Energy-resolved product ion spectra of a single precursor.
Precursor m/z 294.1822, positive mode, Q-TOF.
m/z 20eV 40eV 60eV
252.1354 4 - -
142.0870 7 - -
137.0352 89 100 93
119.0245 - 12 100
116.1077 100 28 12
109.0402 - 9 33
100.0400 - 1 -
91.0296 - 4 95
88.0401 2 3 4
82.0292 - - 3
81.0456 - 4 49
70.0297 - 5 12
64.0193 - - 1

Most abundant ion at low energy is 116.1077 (C6H14NO+); at high energy it is 119.0245 (C6H3N2O+).
{"adduct": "[M+H]+", "fragments": "137.0352 C6H5N2O2+; 119.0245 C6H3N2O+; 116.1077 C6H14NO+; 109.0402 C5H5N2O+; 91.0296 C5H3N2+; 81.0456 C4H5N2+; 70.0297 C3H4NO+", "formula": "C15H23N3O3", "smiles": "CCC1COCCN1C(=O)Nc1cccnc1OC(C)C"}
